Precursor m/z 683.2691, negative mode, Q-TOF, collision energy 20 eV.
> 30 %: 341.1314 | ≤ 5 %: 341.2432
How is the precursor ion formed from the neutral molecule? [2M-H]-. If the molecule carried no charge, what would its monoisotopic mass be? 342.1380. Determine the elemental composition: C19H19FN2O3.
